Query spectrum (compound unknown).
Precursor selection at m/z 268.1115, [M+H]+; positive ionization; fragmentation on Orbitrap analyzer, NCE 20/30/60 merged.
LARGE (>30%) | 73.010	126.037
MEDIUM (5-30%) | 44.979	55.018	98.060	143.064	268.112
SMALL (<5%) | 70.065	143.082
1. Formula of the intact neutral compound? C12H17N3O2S
2. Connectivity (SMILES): Cc1cnc(C(C)NC(=O)C2CCCC(=O)N2)s1
